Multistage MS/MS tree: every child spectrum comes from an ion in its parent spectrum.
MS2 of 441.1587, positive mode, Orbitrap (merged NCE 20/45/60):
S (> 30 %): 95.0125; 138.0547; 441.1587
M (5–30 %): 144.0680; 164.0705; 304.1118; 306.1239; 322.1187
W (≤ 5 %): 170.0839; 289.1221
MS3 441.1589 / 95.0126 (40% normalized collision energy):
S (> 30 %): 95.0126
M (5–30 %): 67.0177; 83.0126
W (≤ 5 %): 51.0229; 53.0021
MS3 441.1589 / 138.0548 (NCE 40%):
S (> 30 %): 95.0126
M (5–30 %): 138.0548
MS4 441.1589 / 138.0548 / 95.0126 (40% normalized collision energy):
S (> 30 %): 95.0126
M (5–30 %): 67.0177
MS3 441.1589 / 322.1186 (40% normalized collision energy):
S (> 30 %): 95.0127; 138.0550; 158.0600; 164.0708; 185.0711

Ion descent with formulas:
C22H25N4O4S+, minus C17H22N4O2S gives C5H3O2+
C22H25N4O4S+, minus C15H17N3O2S gives C7H8NO2+, minus C2H5N gives C5H3O2+
Question: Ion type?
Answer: [M+H]+
Question: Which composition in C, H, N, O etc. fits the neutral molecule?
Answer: C22H24N4O4S
Question: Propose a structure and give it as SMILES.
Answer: O=C(c1ccco1)N1CCN(c2ccc3cc(S(=O)(=O)N4CCCC4)ccc3n2)CC1
Question: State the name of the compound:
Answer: 2-[4-(FURAN-2-CARBONYL)PIPERAZIN-1-YL]-6-(PYRROLIDINE-1-SULFONYL)QUINOLINE
